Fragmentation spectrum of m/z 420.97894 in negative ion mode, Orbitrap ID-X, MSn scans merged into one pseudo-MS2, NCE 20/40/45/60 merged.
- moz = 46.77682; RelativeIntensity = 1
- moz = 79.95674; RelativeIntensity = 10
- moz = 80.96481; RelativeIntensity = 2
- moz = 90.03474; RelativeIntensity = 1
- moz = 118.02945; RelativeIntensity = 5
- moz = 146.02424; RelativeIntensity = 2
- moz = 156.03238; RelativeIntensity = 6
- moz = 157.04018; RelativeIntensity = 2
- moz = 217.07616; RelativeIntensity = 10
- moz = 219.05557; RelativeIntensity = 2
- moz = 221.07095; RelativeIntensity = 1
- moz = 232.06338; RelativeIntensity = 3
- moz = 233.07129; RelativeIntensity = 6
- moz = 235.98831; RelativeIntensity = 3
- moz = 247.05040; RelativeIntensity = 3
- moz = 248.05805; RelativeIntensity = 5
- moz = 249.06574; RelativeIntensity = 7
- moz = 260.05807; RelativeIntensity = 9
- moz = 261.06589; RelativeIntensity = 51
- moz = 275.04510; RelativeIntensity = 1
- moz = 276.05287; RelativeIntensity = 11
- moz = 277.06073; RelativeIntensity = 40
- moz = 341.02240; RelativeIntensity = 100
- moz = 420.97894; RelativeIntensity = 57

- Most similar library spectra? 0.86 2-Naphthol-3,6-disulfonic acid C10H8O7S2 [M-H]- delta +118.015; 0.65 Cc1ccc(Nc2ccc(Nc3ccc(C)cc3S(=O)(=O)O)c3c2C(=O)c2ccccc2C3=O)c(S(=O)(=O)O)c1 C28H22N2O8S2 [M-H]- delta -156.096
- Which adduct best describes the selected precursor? [M-H]-
- Which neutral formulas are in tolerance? C18H9Cl2FN2O5 (-2.5 ppm), C15H17Cl2N2O2PS2 (+3.8 ppm), C16H10N2O8S2 (-3.9 ppm), C10H9F3N2O11S (-4.0 ppm), C19H6N2O8S (+4.1 ppm); 143 CHNOPSFCl formulas within 5 ppm
- What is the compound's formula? C16H10N2O8S2
- List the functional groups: ketone; sulfonic acid; benzene ring; indole
- Structural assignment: O=C1C(c2[nH]c3ccc(S(=O)(=O)O)cc3c2O)=Nc2ccc(S(=O)(=O)O)cc21
- Give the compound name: Indigotindisulfonic acid
